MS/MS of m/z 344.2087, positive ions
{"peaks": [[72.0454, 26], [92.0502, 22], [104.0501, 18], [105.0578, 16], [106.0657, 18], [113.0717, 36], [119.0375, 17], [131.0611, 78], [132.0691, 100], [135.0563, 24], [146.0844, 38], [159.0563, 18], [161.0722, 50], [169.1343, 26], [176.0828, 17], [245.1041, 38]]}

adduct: [M+H]+
neutral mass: 343.2008
formula: C18H25N5O2
smiles: Cc1ncc2ccc(C(=O)N3CCN(C(=O)N(C)C)CC3(C)C)cn12
instrument: Bruker timsTOF Pro 2
collision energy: 60 eV
ccs: 181.9
